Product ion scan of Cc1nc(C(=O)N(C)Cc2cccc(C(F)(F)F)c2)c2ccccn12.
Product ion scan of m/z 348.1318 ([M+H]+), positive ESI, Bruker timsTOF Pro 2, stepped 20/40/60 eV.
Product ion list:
Peak|m/z|rel_int|label
1|90.035|0.041|
2|104.050|0.030|
3|105.046|0.068|
4|119.037|0.041|
5|131.061|0.192|
6|159.056|1.000|C9H7N2O+
Collision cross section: 176.2
